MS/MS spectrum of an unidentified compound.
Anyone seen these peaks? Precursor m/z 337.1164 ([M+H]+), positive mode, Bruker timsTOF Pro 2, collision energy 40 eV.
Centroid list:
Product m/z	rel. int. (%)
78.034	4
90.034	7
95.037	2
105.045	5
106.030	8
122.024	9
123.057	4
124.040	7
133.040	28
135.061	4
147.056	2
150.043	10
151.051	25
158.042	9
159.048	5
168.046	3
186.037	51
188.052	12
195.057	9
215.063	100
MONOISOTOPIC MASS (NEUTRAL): 336.1086
m/z 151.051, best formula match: C7H7N2O2+
Elemental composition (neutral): C17H15F3N2O2
How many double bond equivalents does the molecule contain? 10
Identify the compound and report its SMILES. O=C(c1ccc(OCC(F)F)nc1)N1CCC1c1cccc(F)c1
